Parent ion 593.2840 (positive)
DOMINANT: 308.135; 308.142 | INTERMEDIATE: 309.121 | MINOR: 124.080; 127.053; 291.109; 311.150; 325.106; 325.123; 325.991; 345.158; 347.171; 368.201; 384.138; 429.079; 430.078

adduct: [2M+Na]+
neutral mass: 285.1477
formula: C16H19N3O2
smiles: CCCC(NC(=O)c1nccc2c(C)cccc12)C(N)=O
instrument: Bruker timsTOF Pro 2
collision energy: stepped 20/40/60 eV
ccs: 239.7
